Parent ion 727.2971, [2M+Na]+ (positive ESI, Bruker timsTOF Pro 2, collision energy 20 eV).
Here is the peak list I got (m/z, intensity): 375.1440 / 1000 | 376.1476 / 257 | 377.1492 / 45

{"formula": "C19H20N4O3"}
